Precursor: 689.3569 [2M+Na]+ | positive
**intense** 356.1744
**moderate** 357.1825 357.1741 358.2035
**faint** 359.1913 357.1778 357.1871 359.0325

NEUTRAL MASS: 333.1841
FORMULA: C21H23N3O
INSTRUMENT: Bruker timsTOF Pro 2
COLLISION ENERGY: 20/40/60 eV combined
CCS: 285.3
